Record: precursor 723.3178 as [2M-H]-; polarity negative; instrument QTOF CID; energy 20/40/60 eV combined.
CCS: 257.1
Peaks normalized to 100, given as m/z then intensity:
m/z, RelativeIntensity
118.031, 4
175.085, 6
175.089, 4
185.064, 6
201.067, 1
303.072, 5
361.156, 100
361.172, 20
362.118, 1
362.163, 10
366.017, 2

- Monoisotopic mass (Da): 362.1630
- Formula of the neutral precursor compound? C22H22N2O3
- What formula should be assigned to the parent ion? C44H43N4O6-
- Which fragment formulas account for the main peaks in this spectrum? 361.156 C22H21N2O3-, 175.089 C10H11N2O-, 118.031 C7H4NO-
- Please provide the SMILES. Cc1ccc2c(CC(=O)Nc3cccc(C(=O)NC4CC4)c3)coc2c1C
